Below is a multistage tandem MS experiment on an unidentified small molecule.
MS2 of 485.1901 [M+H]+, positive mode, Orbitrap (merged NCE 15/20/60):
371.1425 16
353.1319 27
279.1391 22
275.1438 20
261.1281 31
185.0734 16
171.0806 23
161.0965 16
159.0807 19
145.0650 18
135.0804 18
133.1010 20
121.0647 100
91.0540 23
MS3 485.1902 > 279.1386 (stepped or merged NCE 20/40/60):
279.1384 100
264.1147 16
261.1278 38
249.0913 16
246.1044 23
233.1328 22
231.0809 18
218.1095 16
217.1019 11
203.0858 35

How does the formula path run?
C25H32ClF2O5+ -(C9H12ClFO2)-> C16H20FO3+
formula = C25H31ClF2O5
name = Halobetasol propionate
smiles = CCC(=O)OC1(C(=O)CCl)C(C)CC2C3CC(F)C4=CC(=O)C=CC4(C)C3(F)C(O)CC21C
